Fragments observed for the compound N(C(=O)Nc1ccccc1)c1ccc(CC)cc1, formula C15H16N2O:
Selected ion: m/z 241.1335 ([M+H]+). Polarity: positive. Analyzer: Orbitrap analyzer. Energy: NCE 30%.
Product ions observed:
94.0647 100
120.0804 3
122.0961 44
241.1338 9
